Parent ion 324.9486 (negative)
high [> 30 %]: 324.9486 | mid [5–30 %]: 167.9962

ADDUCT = [M-H]-
FORMULA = C11H8BrClN4O
FRAGMENTS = 167.9962 C6H3ClN3O-
RDBE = 9
SMILES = O=C(NNc1cccc(Cl)n1)c1cncc(Br)c1
INSTRUMENT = Orbitrap ID-X
COLLISION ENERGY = 20% (normalized)
